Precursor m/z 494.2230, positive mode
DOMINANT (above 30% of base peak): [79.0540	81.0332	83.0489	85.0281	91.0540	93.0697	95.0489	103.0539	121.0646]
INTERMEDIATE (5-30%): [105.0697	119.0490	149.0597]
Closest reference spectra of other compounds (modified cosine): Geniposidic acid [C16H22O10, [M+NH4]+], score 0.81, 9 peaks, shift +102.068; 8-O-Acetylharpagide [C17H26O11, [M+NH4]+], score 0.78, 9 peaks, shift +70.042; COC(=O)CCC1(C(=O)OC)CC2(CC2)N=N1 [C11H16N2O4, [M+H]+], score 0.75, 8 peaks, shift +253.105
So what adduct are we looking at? [M+NH4]+
Calculate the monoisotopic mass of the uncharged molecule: 476.1894
Possible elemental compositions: C21H32O12 (-0.4 ppm), C17H29ClN8O6 (-1.4 ppm), C26H34ClO4P (+1.8 ppm), C19H32ClF3N2O6 (-1.9 ppm), C24H30F2N4S2 (+2.5 ppm); 134 CHNOPSFCl formulas within 5 ppm
Composition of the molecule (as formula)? C21H32O12
Peak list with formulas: 121.0646 C8H9O+; 103.0539 C8H7+; 95.0489 C6H7O+; 93.0697 C7H9+; 91.0540 C7H7+
Record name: Kanokoside A
Output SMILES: CC(C)CC(=O)OC1OC=C(COC2OC(CO)C(O)C(O)C2O)C2C3OC3C(O)(CO)C12
Instrument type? Orbitrap ID-X
Collision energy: 60% (normalized)
